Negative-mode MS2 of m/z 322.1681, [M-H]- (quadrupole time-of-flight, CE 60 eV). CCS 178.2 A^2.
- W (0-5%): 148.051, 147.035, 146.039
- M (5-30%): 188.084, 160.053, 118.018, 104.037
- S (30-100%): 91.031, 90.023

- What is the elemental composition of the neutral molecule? C18H21N5O
- Which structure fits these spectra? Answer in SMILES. CN(CC1CCN(C)C1c1cccnc1)C(=O)c1cc(C#N)c[nH]1
